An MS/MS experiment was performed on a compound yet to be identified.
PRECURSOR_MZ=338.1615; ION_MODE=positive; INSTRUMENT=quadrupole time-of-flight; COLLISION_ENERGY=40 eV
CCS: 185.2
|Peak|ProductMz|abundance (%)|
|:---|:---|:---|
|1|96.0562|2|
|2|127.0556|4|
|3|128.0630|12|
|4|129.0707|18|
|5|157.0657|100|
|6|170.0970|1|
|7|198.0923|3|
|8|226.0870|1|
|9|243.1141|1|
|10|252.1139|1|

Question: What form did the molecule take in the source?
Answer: [M+H]+
Question: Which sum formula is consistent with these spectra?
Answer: C18H19N5O2
Question: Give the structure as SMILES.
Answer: Cc1nnc2n1CC(C(N)=O)N(C(=O)c1ccc3c(c1)CCC=C3)C2
